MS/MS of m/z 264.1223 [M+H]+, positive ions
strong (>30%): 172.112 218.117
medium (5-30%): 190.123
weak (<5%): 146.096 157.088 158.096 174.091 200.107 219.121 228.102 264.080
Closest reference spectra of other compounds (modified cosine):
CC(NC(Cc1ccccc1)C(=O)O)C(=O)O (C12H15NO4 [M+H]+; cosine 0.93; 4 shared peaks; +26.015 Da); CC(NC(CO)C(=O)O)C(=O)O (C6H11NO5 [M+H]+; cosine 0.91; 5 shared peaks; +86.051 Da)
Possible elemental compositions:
C8H18N5O3P (+1.1 ppm), C12H19F2NOS (-2.0 ppm), C9H17F4NO3 (+2.2 ppm), C14H17NO4 (-2.8 ppm), C5H16F3N7S (+3.9 ppm); 8 CHNOPSFCl formulas within 5 ppm
Proposed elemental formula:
C14H17NO4
What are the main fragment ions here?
218.117 C13H16NO2+; 200.107 C13H14NO+; 190.123 C12H16NO+; 172.112 C12H14N+
Assigned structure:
CC(O)(CN1C(=O)C(C)(C)c2ccccc21)C(=O)O
MS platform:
Orbitrap ID-X
Energy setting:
NCE 30%
